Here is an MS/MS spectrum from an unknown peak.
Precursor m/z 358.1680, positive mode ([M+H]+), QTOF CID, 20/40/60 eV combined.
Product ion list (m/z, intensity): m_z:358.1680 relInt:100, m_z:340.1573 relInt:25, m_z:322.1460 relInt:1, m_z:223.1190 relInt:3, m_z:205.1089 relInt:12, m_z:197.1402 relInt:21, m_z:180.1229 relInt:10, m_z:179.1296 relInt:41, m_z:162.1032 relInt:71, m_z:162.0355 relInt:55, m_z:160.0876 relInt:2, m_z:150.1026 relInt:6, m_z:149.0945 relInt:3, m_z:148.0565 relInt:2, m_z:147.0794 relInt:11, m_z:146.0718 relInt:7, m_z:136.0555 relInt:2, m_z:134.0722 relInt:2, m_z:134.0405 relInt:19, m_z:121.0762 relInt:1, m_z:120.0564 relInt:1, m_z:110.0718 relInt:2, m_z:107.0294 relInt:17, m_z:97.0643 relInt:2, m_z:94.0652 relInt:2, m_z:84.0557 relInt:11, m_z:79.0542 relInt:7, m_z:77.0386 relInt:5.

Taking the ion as [M+H]+, the neutral mass is 358.1680 - 1.0073 = 357.1607 Da.
Considering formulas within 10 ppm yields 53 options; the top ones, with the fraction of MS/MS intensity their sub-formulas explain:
C15H21F2N5O3 -1.5 ppm, 87%
C18H20FN5O2 +1.7 ppm, 94%
C15H24FN5O2S -7.7 ppm, 87%
Preferred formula C18H20FN5O2 -- +1.7 ppm, RDBE 11, strongest fragment support.
So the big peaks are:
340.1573 C18H19FN5O+, loss of water (H2O)
197.1402 C9H17N4O+, loss of C9H4FNO
179.1296 C9H15N4+, loss of C9H6FNO2
162.0355 C9H5FNO+, loss of C9H16N4O
134.0405 C8H5FN+, loss of C10H16N4O2
Note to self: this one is Cn1cnnc1C1CC(O)C(CNC(=O)c2cc3c(F)cccc3[nH]2)C1, C18H20FN5O2.
